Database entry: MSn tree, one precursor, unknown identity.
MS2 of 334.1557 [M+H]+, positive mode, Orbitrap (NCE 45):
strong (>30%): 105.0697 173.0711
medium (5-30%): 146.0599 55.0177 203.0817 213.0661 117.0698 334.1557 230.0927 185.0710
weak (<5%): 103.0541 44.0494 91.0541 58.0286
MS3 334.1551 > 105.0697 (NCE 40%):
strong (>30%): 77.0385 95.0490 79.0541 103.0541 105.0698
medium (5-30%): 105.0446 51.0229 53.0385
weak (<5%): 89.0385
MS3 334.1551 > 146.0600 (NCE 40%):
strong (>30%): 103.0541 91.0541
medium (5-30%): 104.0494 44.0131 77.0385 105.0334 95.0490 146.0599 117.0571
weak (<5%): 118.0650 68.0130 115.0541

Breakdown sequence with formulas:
C20H20N3O2+ -(C12H11N3O2)-> C8H9+
C20H20N3O2+ -(C11H12N2O)-> C9H8NO+
- MolecularFormula: C20H19N3O2
- What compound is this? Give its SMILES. C(=O)(Cn1cnc(-c2ccccc2)cc1=O)NC(C)c1ccccc1
